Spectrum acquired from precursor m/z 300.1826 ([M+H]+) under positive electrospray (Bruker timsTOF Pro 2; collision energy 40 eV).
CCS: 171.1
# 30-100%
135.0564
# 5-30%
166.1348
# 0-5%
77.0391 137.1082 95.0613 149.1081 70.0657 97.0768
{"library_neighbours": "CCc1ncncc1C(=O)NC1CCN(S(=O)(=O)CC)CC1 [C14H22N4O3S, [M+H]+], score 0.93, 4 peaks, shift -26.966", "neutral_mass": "299.1746", "formula": "C16H21N5O", "smiles": "Cn1nccc1C1CCCN(C(=O)c2n[nH]c3c2CCC3)C1"}
